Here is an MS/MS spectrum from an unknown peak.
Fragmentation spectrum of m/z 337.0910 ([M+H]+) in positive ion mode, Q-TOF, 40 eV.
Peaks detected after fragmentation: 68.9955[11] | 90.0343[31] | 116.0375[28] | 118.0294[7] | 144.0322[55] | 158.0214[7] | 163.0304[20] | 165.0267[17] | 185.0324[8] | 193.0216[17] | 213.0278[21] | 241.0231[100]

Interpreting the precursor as [M+H]+ gives M = 337.0910 - 1.0073, i.e. 336.0837 Da.
Mass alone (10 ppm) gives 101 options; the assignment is C15H11F3N4O2, error +0.9 ppm, RDBE 11.
The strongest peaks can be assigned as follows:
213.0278 C9H4F3N2O+, loss of C6H8N2O
185.0324 C8H4F3N2+, loss of C7H8N2O2
144.0322 C8H4N2O+, loss of C7H8F3N2O
68.9955 CF3+, loss of C14H12N4O2
Annotated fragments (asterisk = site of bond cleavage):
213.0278 *c1ccc(-c2noc(C(F)(F)F)n2)cc1
68.9955 *C(F)(F)F
Conclusion: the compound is FC(F)(F)c1nc(-c2ccc(-c3nc(CC4CC4)no3)cc2)no1, formula C15H11F3N4O2.
